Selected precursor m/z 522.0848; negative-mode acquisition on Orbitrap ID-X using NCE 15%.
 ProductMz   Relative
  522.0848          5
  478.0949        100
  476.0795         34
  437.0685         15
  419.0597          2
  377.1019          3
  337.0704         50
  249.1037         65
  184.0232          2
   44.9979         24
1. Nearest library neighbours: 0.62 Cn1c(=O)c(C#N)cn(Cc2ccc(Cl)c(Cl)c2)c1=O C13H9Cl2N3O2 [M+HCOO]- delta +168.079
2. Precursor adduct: [M+HCOO]-
3. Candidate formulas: C13H25ClF4N3O5PS (-2.4 ppm), C15H23ClF2N3O8P (-2.8 ppm), C12H26F2NO12PS (-3.2 ppm), C12H18ClF6N5O6 (+3.4 ppm), C21H15F4N5O2S (-3.5 ppm); 203 CHNOPSFCl formulas within 5 ppm
4. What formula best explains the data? C21H15F4N5O2S
5. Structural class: Azolidines / Imidazolidines
6. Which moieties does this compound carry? amide; lactam; aniline nitrogen; nitrile; benzene ring; pyridine; trifluoromethyl
7. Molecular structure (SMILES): CNC(=O)c1ccc(N2C(=S)N(c3cnc(C#N)c(C(F)(F)F)c3)C(=O)C23CCC3)cc1F
8. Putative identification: apalutamide
